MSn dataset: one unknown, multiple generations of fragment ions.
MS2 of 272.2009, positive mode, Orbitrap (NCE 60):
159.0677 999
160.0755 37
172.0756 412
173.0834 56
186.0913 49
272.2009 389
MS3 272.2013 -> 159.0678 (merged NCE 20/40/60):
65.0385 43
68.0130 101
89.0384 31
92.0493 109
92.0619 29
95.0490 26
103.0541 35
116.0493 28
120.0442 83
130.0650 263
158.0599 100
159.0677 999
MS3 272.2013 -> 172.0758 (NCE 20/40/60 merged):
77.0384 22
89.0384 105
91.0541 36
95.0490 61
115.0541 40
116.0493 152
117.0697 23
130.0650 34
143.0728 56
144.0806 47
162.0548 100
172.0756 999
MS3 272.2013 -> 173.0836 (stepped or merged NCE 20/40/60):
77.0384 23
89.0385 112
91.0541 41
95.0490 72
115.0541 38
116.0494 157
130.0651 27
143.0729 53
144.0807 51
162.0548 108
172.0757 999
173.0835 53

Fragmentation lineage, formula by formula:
C18H26NO+ -(C8H17)-> C10H9NO+
C18H26NO+ -(C7H16)-> C11H10NO+
C18H26NO+ -(C7H15)-> C11H11NO+
Adduct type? [M+H]+. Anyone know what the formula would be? C18H25NO. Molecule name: 2-Nonylquinolin-4(1h)-One. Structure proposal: CCCCCCCCCc1cc(=O)c2ccccc2[nH]1. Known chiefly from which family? Rutaceae.
